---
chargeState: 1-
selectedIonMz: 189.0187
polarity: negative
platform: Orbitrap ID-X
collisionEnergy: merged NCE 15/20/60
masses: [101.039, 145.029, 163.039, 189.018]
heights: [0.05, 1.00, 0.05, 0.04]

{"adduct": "[M-H]-", "candidate_formulas": "C8H8F2OS (-2.2 ppm), C10H6O4 (-3.3 ppm), C5H6F4O3 (+3.5 ppm), C11H7FS (+3.8 ppm); 5 CHNOPSFCl formulas within 5 ppm", "formula": "C10H6O4", "precursor_ion": "C10H5O4-", "fragments": "145.029 C9H5O2-, 101.039 C8H5-", "class": "Benzopyrans / 1-benzopyrans", "smiles": "O=C(O)c1cc(=O)c2ccccc2o1", "name": "chromocarb"}
